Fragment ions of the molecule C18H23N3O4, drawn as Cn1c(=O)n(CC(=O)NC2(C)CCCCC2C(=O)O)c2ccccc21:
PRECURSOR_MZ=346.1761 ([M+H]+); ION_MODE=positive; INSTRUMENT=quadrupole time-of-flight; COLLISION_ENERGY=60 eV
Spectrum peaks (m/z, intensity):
-----
161.0716, 100%
133.0771, 51%
95.0863, 18%
92.0502, 15%
93.0705, 3%
118.0533, 3%
-----
